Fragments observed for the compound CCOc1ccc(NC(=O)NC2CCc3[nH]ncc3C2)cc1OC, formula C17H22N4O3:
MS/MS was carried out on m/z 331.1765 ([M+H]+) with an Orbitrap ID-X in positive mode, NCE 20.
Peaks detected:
Abundant:
121.076 [C7H9N2+], 138.102 [C7H12N3+]
Less abundant:
164.081 [C8H10N3O+], 168.102 [C9H14NO2+], 331.176 [C17H23N4O3+]
